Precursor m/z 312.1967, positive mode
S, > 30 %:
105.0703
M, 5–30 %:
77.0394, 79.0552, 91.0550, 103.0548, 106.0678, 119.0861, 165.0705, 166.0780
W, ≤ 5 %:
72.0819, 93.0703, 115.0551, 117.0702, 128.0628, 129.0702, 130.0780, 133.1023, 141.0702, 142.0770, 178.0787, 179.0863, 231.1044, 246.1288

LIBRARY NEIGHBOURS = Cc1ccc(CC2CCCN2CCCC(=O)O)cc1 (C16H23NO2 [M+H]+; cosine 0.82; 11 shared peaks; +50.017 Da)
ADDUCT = [M+H]+
NEUTRAL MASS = 311.1885
CANDIDATE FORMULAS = C11H27FN5O2P (+2.5 ppm), C20H25NO2 (+2.9 ppm), C9H25N7O5 (-7.4 ppm); 20 CHNOPSFCl formulas within 10 ppm
FORMULA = C20H25NO2
FRAGMENTS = 105.0703 C8H9+, 79.0552 C6H7+, 77.0394 C6H5+
GROUPS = amide, methoxy, benzene ring
SMILES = c1cccc(C(OC)C(=O)NCC(C)(C)c2cccc(C)c2)c1
INSTRUMENT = Bruker timsTOF Pro 2
COLLISION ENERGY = 60 eV
